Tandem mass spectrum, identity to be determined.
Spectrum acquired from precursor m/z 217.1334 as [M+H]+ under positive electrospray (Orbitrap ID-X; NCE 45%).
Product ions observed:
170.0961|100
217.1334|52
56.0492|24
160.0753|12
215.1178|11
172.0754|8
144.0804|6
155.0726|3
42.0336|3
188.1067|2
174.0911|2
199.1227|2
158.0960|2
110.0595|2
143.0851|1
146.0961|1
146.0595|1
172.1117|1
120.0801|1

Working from [M+H]+: M = 217.1334 - 1.0073 = 216.1261 Da.
One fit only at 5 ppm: C13H16N2O (error -0.6 ppm, ring plus double bond equivalents 7).
Fragment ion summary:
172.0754 C11H10NO+, loss of C2H7N
170.0961 C12H12N+, loss of CH5NO
160.0753 C10H10NO+, loss of C3H7N
155.0726 C11H9N+, loss of C2H8NO
144.0804 C10H10N+, loss of C3H7NO
56.0492 C3H6N+, loss of C10H11NO
Putative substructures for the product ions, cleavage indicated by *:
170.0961 *c1cc(C)ccc1C1(*)CCNCC1
Candidate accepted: Cc1ccc2c(c1)NC(=O)C21CCNCC1, C13H16N2O.
